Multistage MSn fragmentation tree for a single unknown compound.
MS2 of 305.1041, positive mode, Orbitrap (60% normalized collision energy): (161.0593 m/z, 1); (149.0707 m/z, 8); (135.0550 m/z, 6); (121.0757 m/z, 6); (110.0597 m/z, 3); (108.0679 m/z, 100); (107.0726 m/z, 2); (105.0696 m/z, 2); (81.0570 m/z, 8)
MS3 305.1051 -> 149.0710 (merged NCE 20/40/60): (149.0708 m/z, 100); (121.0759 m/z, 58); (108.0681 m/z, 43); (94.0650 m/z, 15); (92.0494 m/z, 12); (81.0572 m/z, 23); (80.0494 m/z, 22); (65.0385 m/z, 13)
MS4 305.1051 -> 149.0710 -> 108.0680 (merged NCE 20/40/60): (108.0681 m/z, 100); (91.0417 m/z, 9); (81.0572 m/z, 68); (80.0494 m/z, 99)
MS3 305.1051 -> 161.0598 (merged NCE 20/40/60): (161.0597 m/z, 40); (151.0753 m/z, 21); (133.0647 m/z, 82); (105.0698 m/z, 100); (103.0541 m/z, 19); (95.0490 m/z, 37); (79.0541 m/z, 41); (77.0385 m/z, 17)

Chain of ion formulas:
C16H18ClN2O2+ -(C8H9ClO)-> C8H9N2O+ -(C2HO)-> C6H8N2+
C16H18ClN2O2+ -(C6H9ClN2)-> C10H9O2+
Adduct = [M+H]+
Formula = C16H17ClN2O2
Smiles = c1(OCC(=O)Nc2cccc(C)n2)c(C)cc(C)cc1Cl
